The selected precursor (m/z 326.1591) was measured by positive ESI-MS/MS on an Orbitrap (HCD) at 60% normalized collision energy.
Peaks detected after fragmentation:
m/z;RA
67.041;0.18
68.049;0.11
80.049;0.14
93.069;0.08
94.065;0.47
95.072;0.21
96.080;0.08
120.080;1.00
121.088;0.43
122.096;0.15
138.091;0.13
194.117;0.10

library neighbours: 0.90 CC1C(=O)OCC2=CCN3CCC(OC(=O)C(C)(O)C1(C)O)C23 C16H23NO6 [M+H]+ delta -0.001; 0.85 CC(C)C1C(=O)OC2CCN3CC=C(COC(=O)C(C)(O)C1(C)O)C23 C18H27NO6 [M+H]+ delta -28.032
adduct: [M+H]+
neutral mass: 325.1525
formula: C16H23NO6
np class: Alkaloids / Ornithine alkaloids
smiles: CC1C(=O)OC2CCN3CC=C(COC(=O)C(C)(O)C1(C)O)C23
name: monocrotaline
